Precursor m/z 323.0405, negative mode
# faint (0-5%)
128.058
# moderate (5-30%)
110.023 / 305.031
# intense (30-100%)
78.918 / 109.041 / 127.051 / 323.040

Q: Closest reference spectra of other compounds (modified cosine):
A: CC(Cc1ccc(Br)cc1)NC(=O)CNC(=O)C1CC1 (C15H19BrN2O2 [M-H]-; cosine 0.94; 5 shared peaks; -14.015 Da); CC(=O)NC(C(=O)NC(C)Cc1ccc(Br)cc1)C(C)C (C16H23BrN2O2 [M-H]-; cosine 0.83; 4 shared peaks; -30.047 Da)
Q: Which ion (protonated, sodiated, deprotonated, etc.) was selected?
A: [M-H]-
Q: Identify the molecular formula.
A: C14H17BrN2O2
Q: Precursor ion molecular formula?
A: C14H16BrN2O2-
Q: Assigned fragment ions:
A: 127.051 C5H7N2O2-; 109.041 C5H5N2O-; 78.918 Br-
Q: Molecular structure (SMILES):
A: CC(CNC(=O)C1CC1C(N)=O)c1ccc(Br)cc1
Q: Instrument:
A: Bruker timsTOF Pro 2
Q: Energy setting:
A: stepped 20/40/60 eV
Q: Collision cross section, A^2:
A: 172.8
